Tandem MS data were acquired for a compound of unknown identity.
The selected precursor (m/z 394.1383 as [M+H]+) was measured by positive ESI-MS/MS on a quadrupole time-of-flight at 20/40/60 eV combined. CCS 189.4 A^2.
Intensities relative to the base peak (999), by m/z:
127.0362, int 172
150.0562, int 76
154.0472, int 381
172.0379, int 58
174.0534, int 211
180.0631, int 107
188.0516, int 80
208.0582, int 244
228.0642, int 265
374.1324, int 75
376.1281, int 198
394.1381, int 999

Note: [M+H]+ assumed; M = 394.1383 - 1.0073 = 393.1310 Da.
Taking C19H18F3N3O3 from the 140 candidates at 10 ppm (+2.5 ppm error, RDBE 11).
So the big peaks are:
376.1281 C19H17F3N3O2+, loss of water (H2O)
374.1324 C19H18F2N3O3+, loss of hydrogen fluoride (FH)
228.0642 C11H9F3NO+, loss of C8H10N2O2
174.0534 C8H7F3N+, loss of C11H12N2O3
172.0379 C8H5F3N+, loss of C11H14N2O3
Substructure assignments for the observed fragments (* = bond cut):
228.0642 *C1CCN(c2ccccc2C(F)(F)F)C1=O
174.0534 *CN(*)c1ccccc1C(F)(F)F
172.0379 *CN(*)c1ccccc1C(F)(F)F
Candidate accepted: O=C(NC1CCN(c2ccccc2C(F)(F)F)C1=O)c1onc2c1CCCC2, C19H18F3N3O3.
